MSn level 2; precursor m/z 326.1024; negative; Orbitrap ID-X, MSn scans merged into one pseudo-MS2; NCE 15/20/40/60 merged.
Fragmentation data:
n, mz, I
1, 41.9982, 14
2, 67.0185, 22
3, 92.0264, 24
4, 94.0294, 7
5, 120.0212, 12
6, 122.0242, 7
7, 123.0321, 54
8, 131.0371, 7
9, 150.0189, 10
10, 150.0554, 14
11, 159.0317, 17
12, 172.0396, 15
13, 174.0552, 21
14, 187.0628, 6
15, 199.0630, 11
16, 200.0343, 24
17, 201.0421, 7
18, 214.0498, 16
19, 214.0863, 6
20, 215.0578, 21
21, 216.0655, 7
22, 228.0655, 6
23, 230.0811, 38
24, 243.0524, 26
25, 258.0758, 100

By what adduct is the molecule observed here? [M-H]-
Calculate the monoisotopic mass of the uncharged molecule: 327.1107
Best-matching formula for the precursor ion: C18H16NO5-
Note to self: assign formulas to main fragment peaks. 258.0758 C14H12NO4-; 230.0811 C13H12NO3-; 123.0321 C6H5NO2-
Looking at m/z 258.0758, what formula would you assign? C14H12NO4-
Which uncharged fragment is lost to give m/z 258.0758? C4H4O
Are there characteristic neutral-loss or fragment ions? 41.9982 = cyanate
Q: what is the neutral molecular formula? C18H17NO5
Unsaturation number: 11
Groups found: amide, alcohol, methoxy, benzene ring, furan
What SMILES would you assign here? COc1ccc(C(=O)NCC(O)(c2ccoc2)c2ccco2)cc1
Assigned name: N-[2-(furan-2-yl)-2-(furan-3-yl)-2-hydroxyethyl]-4-methoxybenzamide
